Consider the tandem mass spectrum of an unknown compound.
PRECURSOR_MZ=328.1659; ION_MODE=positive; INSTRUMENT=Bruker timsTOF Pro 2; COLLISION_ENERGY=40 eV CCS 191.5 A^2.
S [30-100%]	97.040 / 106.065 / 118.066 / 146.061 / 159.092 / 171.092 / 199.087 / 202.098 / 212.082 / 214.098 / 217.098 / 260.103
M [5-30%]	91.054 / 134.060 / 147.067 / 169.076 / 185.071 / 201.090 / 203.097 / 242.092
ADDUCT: [M+H]+
NEUTRAL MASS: 327.1583
FORMULA: C18H21N3O3
SMILES: Cc1cc(Oc2ncccn2)ccc1NC(=O)COC1CCCC1
